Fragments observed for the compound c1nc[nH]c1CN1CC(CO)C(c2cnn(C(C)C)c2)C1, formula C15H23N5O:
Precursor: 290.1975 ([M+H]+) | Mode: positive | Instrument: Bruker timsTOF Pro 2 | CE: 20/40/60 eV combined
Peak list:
Ion m/z	290.198	210.161	81.046	181.134	139.087	121.077	168.114	107.061	133.077	110.072
Rel. Int.	100	53	26	18	10	8	5	2	2	2
annotation	C15H24N5O+	C11H20N3O+	C4H5N2+	C10H17N2O+	C7H11N2O+	C7H9N2+	C8H14N3O+	C6H7N2+	C8H9N2+	C5H8N3+
